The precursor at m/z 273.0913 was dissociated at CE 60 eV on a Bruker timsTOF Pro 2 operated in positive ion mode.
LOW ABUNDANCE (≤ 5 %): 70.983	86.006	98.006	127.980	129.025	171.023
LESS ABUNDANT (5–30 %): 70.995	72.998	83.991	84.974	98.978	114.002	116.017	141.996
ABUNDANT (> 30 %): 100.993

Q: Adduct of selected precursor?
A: [M+H]+
Q: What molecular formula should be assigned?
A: C11H16N2O4S
Q: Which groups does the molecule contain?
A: carboxylic acid; amide; methoxy
Q: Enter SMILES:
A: CCCC(CNC(=O)c1cc(OC)ns1)C(=O)O
